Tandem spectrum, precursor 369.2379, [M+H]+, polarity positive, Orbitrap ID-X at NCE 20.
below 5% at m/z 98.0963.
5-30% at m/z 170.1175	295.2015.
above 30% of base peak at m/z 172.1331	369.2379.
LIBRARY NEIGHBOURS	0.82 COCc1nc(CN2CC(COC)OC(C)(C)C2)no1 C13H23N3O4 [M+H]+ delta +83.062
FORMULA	C19H32N2O5
PRECURSOR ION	C19H33N2O5+
FRAGMENTS	295.2015 C16H27N2O3+, 172.1331 C9H18NO2+, 170.1175 C9H16NO2+
RDBE	5
CLASS	Organic acids and derivatives > Carboxylic acids and derivatives > Amino acids, peptides, and analogues
GROUPS	carboxylic acid; ester; amide; secondary amine; pyrrolidine
SMILES	O=C(C(C)NC(CCC)C(=O)OCC)N1C(C(=O)O)CC2CCCCC21
NAME	Perindopril
